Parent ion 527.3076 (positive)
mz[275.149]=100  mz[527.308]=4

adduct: [2M+Na]+
formula: C12H20N4O2
precursor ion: C24H40N8NaO4+
fragments: 275.149 C12H20N4NaO2+
instrument: Bruker timsTOF Pro 2
collision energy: 20/40/60 eV combined
ccs: 214.3
